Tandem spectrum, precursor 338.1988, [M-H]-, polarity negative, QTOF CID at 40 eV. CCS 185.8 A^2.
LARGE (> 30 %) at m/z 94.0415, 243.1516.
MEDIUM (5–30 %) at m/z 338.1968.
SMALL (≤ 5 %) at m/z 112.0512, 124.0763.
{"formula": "C19H25N5O", "fragments": "243.1516 C15H19N2O-; 94.0415 C4H4N3-", "groups": "amide; tertiary amine; benzene ring; pyrrolidine", "smiles": "CC(NC(=O)C12CCCC1CN(Cc1ccccc1)C2)c1nc[nH]n1"}
